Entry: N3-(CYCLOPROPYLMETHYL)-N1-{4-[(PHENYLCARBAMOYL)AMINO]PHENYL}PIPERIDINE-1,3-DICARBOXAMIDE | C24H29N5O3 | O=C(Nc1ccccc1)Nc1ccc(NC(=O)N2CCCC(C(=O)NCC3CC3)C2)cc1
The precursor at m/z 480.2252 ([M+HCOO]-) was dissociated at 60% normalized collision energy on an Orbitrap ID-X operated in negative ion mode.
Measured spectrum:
92.0499 2 C6H6N-
112.0761 13 C6H10NO-
133.0400 10
181.1336 100
